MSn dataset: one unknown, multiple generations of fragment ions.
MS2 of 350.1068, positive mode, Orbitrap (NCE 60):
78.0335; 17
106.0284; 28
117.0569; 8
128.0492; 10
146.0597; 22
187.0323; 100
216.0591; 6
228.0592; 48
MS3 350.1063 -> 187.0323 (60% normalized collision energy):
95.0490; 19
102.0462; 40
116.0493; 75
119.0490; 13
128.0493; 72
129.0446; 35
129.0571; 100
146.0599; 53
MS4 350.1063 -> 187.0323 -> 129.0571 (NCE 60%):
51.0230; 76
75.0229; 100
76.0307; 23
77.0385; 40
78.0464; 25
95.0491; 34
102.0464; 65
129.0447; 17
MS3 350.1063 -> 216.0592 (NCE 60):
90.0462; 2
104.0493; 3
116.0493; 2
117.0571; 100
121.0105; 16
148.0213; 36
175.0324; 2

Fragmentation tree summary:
C18H16N5OS+ -(C7H6N2O)-> C11H10N3S+
{"adduct": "[M+H]+", "formula": "C18H15N5OS", "smiles": "Cc1nn2c(CNC(=O)c3cccnc3)c(-c3ccccc3)nc2s1", "name": "N-({2-METHYL-6-PHENYLIMIDAZO[2,1-B][1,3,4]THIADIAZOL-5-YL}METHYL)PYRIDINE-3-CARBOXAMIDE"}
